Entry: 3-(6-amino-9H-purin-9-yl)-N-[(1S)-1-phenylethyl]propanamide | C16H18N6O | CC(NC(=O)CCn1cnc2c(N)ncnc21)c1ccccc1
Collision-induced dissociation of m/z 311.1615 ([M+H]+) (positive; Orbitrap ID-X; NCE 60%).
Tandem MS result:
> 30 % at m/z 72.044 105.070 136.062.
5–30 % at m/z 44.013 79.054.
≤ 5 % at m/z 95.049 103.054 137.046.
